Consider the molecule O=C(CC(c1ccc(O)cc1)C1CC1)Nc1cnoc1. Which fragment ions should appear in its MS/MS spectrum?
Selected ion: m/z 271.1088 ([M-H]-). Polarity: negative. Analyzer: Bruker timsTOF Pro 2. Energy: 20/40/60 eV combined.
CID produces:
strong (>30%): 98.025 159.082 [C11H11O-] 271.109 [C15H15N2O3-]
medium (5-30%): 145.066 [C10H9O-] 157.065 [C11H9O-] 244.099 [C14H14NO3-]
weak (<5%): 83.025 [C3H3N2O-] 156.057 [C11H8O-]
